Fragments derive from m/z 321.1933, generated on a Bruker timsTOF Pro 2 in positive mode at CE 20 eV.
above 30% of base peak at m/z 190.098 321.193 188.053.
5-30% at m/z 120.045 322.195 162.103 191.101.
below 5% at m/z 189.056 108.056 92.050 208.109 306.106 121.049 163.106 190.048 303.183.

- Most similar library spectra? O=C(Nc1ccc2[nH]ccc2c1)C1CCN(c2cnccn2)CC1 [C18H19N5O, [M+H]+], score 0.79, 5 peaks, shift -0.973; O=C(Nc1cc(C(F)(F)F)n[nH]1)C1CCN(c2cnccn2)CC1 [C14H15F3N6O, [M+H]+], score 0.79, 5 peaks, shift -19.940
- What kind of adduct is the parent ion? [M+H]+
- Candidate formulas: C16H24N4O3 (+3.7 ppm), C14H21FN8 (-4.1 ppm), C16H24F4N2 (-4.8 ppm), C13H28N4O3S (-6.8 ppm), C11H22F2N8O (-7.6 ppm); 20 CHNOPSFCl formulas within 10 ppm
- Determine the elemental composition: C16H24N4O3
- Write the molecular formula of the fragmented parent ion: C16H25N4O3+
- Peak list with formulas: 190.098 C10H12N3O+; 162.103 C9H12N3+; 120.045 C7H6NO+
- Translate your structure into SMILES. CC(C)CC(NC(=O)C1CCN(c2cnccn2)CC1)C(=O)O
